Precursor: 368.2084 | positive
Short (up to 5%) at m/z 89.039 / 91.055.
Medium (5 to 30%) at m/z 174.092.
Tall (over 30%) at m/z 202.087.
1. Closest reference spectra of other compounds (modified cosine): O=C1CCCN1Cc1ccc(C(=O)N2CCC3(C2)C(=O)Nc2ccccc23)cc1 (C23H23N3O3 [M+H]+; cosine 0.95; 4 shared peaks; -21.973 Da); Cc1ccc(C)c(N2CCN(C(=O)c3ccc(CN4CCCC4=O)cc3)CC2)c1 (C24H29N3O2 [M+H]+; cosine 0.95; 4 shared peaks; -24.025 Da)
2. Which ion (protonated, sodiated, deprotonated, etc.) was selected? [M+H]+
3. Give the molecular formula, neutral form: C20H25N5O2
4. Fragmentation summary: 202.087 C12H12NO2+, 174.092 C11H12NO+
5. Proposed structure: O=C1CCCN1Cc1ccc(C(=O)N2CCC(Cn3cncn3)CC2)cc1
6. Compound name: 1-[(4-{4-[(1H-1,2,4-triazol-1-yl)methyl]piperidine-1-carbonyl}phenyl)methyl]pyrrolidin-2-one
7. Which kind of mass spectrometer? Bruker timsTOF Pro 2
8. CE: 40 eV
9. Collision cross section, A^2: 182.4
